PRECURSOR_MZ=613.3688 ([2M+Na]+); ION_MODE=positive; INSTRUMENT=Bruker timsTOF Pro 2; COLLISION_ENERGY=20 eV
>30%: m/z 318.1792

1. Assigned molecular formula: C15H25N3O3
